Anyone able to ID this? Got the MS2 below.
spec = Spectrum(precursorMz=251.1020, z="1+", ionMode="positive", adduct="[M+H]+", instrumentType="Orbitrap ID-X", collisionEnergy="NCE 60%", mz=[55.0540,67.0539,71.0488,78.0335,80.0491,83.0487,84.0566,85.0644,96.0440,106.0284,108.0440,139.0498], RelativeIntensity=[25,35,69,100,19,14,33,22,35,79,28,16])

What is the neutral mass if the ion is [M+H]+? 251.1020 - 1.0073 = 250.0947 Da.
Tolerance 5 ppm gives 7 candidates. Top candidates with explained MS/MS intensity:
C7H15ClN6O2 +0.9 ppm, 53%
C10H16F2N2OS -1.7 ppm, 80%
C12H14N2O4 -2.5 ppm, 100%
C12H17ClF2O +4.5 ppm, 42%
m/z 139.0498 is explained by C12H14N2O4 as C6H7N2O2+; no subformula of C10H16F2N2OS matches it.
Fragment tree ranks C12H14N2O4 first (-2.5 ppm, RDBE 7).
Product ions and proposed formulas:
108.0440 C6H6NO+, loss of C6H9NO3
106.0284 C6H4NO+, loss of C6H11NO3
96.0440 C5H6NO+, loss of C7H9NO3
84.0566 C5H8O+, loss of C7H7N2O3
78.0335 C5H4N+, loss of C7H11NO4
71.0488 C4H7O+, loss of C8H8N2O3
67.0539 C5H7+, loss of C7H8N2O4
Cleaved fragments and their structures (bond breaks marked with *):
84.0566 *CC1CCCO1
78.0335 *c1ccnc(*)c1
71.0488 *C1CCCO1
Pretty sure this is O=C(NCC1CCCO1)c1ccnc(C(=O)O)c1 - formula checks out as C12H14N2O4.
